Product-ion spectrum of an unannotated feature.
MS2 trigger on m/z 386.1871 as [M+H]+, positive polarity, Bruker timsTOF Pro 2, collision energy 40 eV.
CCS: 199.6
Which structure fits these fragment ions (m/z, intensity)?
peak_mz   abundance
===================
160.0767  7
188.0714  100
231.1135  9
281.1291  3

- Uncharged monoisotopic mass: 385.1790
- Precursor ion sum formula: C24H24N3O2+
- What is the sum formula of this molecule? C24H23N3O2
- Any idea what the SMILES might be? O=C1CCCN1c1ccc(C(=O)N2CCn3cccc3C2c2ccccc2)cc1
